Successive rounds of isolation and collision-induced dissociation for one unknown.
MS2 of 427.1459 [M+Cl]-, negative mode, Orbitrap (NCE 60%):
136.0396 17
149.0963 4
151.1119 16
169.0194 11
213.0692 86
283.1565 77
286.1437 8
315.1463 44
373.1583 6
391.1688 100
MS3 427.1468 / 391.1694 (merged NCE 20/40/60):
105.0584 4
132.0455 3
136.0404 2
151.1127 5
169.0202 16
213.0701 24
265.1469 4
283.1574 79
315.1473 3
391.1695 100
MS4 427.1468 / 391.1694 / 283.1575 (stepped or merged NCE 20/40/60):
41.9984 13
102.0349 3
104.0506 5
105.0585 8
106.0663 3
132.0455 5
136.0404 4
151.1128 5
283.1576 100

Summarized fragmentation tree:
C20H28ClN2O4S-, minus ClH gives C20H27N2O4S-, minus C2H6NO2S gives C18H21NO2-
Formula	C20H28N2O4S
Smiles	Cc1ccc(S(=O)(=O)N(C)C)cc1NC(=O)C12CCC(C)(C(=O)C1)C2(C)C
